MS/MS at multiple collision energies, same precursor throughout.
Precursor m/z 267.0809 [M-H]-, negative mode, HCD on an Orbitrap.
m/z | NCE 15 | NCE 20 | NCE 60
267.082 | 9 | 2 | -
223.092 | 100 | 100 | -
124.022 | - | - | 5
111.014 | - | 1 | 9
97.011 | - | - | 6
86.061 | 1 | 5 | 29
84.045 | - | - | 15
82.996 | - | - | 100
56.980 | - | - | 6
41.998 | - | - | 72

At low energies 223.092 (C11H15N2OS-) dominates the spectrum; 82.996 (C4H3S-) does so at high energies.
{"fragments": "223.092 C11H15N2OS-, 86.061 C4H8NO-, 84.045 C4H6NO-, 82.996 C4H3S-, 41.998 CNO-", "formula": "C12H16N2O3S", "smiles": "CC1(C)C(=O)NCCN1Cc1ccsc1C(=O)O", "name": "3-[(2,2-dimethyl-3-oxopiperazin-1-yl)methyl]thiophene-2-carboxylic acid"}
